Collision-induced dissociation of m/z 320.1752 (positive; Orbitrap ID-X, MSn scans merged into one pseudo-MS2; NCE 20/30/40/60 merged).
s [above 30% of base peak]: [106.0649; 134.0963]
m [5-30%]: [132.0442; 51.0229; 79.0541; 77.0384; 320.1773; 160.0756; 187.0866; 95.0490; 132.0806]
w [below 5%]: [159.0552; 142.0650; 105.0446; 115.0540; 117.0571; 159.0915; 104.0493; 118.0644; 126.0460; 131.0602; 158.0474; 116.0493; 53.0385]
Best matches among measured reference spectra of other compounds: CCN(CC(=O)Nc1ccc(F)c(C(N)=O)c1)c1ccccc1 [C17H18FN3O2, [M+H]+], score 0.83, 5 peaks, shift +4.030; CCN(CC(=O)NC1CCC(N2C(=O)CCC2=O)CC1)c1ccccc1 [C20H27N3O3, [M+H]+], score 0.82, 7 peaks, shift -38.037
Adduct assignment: [M+H]+
Neutral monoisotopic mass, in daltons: 319.1685
Candidate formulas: C12H22F5N3O (-1.2 ppm), C20H21N3O (-1.7 ppm), C13H18FN9 (+3.1 ppm), C9H23F2N5O5 (+3.8 ppm); 9 CHNOPSFCl formulas within 5 ppm
Formula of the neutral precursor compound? C20H21N3O
Fragment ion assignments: 134.0963 C9H12N+, 132.0442 C8H6NO+, 106.0649 C7H8N+, 79.0541 C6H7+, 77.0384 C6H5+
Structural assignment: CCn1cc(NC(=O)N2CCCc3ccccc32)c2ccccc21
